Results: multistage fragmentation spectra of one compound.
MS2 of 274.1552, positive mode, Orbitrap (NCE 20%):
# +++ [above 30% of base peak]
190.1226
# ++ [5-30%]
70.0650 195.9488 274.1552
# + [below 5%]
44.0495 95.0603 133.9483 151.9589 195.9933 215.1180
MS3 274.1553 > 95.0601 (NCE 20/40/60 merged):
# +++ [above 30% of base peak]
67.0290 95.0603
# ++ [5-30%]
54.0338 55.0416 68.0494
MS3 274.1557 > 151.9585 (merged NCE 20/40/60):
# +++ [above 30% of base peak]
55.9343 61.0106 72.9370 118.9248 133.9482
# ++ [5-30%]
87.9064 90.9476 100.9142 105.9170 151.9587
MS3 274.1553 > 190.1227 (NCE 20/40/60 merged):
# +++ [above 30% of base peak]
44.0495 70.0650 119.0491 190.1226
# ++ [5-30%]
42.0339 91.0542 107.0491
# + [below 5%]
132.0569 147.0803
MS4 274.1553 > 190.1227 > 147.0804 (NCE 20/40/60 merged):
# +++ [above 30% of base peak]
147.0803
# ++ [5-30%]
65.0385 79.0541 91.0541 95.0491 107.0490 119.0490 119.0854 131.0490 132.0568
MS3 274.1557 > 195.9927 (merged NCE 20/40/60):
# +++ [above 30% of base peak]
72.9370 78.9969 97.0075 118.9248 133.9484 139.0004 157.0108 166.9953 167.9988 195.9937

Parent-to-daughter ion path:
C15H20N3O2+ -(C3H4N2O)-> C12H16NO+ -(C2H5N)-> C10H11O+
Adduct	[M+H]+
Formula	C15H19N3O2
Smiles	Cc1nc(CN2CCC(c3ccc(O)cc3)CC2)no1
